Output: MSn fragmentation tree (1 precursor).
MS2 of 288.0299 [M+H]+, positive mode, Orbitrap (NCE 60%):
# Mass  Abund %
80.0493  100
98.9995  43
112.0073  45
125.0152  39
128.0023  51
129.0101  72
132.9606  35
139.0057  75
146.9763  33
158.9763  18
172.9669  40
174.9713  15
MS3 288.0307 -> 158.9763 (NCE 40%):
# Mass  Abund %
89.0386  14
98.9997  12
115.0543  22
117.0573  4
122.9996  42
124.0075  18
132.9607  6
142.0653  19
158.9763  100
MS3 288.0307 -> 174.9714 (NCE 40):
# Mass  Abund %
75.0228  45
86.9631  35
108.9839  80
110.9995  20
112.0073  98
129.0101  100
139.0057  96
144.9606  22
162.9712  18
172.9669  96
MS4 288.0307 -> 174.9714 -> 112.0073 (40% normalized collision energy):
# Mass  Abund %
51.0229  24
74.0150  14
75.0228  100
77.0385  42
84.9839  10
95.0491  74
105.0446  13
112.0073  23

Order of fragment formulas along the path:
C11H12Cl2N3O2+ -(C4H7N3O2)-> C7H5Cl2+
C11H12Cl2N3O2+ -(C4H7N3O)-> C7H5Cl2O+ -(CClO)-> C6H5Cl+
FORMULA	C11H11Cl2N3O2
SMILES	OCc1cn(CCOc2c(Cl)cccc2Cl)nn1
